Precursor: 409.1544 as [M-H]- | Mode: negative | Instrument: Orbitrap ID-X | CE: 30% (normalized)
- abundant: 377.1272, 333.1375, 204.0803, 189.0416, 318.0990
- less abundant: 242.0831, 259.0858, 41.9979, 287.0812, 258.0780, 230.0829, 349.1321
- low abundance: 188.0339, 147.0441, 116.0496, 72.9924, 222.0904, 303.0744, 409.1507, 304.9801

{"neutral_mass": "410.1630", "diagnostic_ions": "41.9979 = cyanate", "formula": "C26H22N2O3", "class": "Amino acids, peptides, and analogues", "groups": "ester; amide; methoxy; benzene ring; pyridine", "smiles": "COC(=O)C(Cc1ccccc1)NC(=O)c1cc(-c2ccccc2)nc2ccccc12"}
